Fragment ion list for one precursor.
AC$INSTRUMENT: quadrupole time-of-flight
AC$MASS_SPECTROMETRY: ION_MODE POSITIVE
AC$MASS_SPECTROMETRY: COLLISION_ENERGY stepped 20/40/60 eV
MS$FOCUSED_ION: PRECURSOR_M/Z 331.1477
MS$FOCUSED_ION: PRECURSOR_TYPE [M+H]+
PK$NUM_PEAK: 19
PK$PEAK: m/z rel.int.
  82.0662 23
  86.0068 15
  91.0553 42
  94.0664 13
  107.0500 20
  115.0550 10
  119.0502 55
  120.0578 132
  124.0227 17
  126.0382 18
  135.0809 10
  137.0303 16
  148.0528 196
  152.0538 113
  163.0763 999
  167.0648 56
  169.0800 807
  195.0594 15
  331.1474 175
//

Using [M+H]+, the arithmetic 331.1477 - 1.0073 gives 330.1404 Da for M.
Of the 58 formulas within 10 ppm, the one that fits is C18H22N2O2S (+0.7 ppm, RDBE 9).
Proposed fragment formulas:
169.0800 C8H13N2S+, loss of C10H10O2
167.0648 C8H11N2S+, loss of C10H12O2
163.0763 C10H11O2+, loss of C8H12N2S
152.0538 C8H10NS+, loss of C10H13NO2
148.0528 C9H8O2+, loss of C9H15N2S
120.0578 C8H8O+, loss of C10H15N2OS
119.0502 C8H7O+, loss of C10H16N2OS
91.0553 C7H7+, loss of C11H16N2O2S; benzyl/tropylium
Which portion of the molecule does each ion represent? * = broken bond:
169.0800 *N1CCC(c2nccs2)CC1
167.0648 *N1CCC(c2nccs2)CC1
163.0763 *C(=O)c1ccc(C(C)C)cc1O
152.0538 *CCC(CC*)c1nccs1
Compound: CC(C)c1ccc(C(=O)N2CCC(c3nccs3)CC2)c(O)c1; Formula: C18H22N2O2S
